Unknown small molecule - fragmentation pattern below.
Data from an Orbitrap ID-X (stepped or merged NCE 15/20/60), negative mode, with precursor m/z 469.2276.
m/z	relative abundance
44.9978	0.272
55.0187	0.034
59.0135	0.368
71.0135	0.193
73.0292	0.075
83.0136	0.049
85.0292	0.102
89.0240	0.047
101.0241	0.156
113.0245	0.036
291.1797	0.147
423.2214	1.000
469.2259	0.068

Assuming [M+HCOO]-, what neutral mass results? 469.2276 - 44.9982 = 424.2294 Da.
Within 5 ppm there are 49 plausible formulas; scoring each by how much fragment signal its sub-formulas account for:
C20H37FO6S -0.2 ppm, 100%
C18H31F3N4O4 -0.8 ppm, 100%
C13H29FN10O5 -2.9 ppm, 100%
C19H36O10 -3.4 ppm, 99%
Rather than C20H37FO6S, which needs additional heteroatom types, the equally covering C19H36O10 is selected (-3.4 ppm, RDBE 2).
Interpretation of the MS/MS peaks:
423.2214 C19H35O10-, loss of formic acid from the adduct (CH2O2)
291.1797 C14H27O6-, loss of C6H10O6
101.0241 C4H5O3-, loss of C16H32O9
85.0292 C4H5O2-, loss of C16H32O10
83.0136 C4H3O2-, loss of C16H34O10
73.0292 C3H5O2-, loss of C17H32O10
71.0135 C3H3O2-, loss of C17H34O10
59.0135 C2H3O2-, loss of C18H34O10; acetate or sugar cross-ring ion
44.9978 CHO2-, loss of C19H36O10
Substructures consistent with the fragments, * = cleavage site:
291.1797 *OCC1OC(OCCCCCCCC)C(O)C(O)C1O
101.0241 *CC(O)C(O)C(*)O
73.0292 *CC(O)C(*)O
71.0135 *CC(O)C(*)O
Hit: (2R,3R,4S,5S,6R)-2-octoxy-6-[[(2S,3R,4S,5R)-3,4,5-trihydroxyoxan-2-yl]oxymethyl]oxane-3,4,5-triol, C19H36O10, CCCCCCCCOC1OC(COC2OCC(O)C(O)C2O)C(O)C(O)C1O
